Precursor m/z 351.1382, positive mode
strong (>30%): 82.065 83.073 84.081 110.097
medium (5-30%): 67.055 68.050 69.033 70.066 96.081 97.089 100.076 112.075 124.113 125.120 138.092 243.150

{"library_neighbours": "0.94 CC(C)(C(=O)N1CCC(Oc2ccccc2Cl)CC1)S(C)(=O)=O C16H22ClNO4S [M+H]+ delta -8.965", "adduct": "[M+H]+", "candidate_formulas": "C17H22N2O4S (+2.6 ppm), C10H17ClF2N10 (+4.3 ppm), C17H19FN2O5 (+8.9 ppm), C14H24Cl2N4O2 (+9.4 ppm); 82 CHNOPSFCl formulas within 10 ppm", "formula": "C17H22N2O4S", "diagnostic_ions": "84.081 = tetrahydropyridinium (piperidine type)", "groups": "amide, sulfone, nitrile, benzene ring, piperidine", "smiles": "CC(C)(C(=O)N1CCC(Oc2ccc(C#N)cc2)CC1)S(C)(=O)=O", "name": "4-{[1-(2-methanesulfonyl-2-methylpropanoyl)piperidin-4-yl]oxy}benzonitrile", "instrument": "Bruker timsTOF Pro 2", "collision_energy": "60 eV", "ccs": "187.3"}
